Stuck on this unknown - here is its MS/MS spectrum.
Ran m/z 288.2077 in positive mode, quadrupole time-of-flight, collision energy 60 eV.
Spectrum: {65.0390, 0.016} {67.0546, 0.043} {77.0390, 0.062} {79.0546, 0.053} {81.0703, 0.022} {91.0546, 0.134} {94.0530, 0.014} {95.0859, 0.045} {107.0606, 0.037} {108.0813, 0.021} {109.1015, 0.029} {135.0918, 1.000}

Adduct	[M+H]+
Formula	C17H25N3O
Groups	amide; pyrazole
Smiles	O=C(CC1CC2CCC1C2)NCc1cc2n(n1)CCCC2
